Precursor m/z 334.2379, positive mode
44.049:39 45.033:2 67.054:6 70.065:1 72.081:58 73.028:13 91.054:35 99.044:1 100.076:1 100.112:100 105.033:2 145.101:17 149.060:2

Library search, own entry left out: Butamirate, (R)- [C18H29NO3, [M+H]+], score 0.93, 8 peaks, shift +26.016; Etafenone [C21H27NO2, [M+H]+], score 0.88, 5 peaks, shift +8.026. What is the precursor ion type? [M+H]+. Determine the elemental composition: C20H31NO3. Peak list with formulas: 145.101 C11H13+; 100.112 C6H14N+; 91.054 C7H7+; 72.081 C4H10N+; 44.049 C2H6N+. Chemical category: Benzenoids > Benzene and substituted derivatives. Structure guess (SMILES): CCN(CC)CCOCCOC(=O)C1(c2ccccc2)CCCC1. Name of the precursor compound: carbetapentane. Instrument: Orbitrap ID-X. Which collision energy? NCE 60%.
